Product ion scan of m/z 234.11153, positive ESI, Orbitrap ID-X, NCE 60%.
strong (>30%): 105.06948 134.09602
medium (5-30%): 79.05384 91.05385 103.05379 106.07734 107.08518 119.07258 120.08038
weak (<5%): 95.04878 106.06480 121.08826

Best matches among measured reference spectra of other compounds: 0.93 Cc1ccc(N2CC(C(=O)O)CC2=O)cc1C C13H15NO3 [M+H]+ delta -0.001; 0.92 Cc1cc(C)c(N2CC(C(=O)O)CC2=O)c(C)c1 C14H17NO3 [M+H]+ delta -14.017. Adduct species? [M+H]+. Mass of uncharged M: 233.1052. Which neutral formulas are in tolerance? C7H16N5O2P (+0.4 ppm), C8H15F4NO2 (+1.6 ppm), C6H12FN7O2 (+2.6 ppm), C13H15NO3 (-4.0 ppm); 6 CHNOPSFCl formulas within 5 ppm. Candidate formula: C13H15NO3. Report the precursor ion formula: C13H16NO3+. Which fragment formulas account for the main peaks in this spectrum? 134.09602 C9H12N+; 107.08518 C8H11+; 105.06948 C8H9+. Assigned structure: Cc1cccc(N2CC(C(=O)O)CC2=O)c1C.
